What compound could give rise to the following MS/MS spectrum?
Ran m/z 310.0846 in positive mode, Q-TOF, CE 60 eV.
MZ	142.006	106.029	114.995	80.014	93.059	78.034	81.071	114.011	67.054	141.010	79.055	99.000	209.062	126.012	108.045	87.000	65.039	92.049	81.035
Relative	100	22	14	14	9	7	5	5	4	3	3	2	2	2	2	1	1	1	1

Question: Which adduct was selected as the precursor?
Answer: [M+H]+
Question: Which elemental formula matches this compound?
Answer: C15H16ClNO4
Question: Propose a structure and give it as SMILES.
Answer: O=C(O)COc1ccc(NC(=O)CC2C=CCC2)cc1Cl
Question: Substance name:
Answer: 2-{2-chloro-4-[2-(cyclopent-2-en-1-yl)acetamido]phenoxy}acetic acid
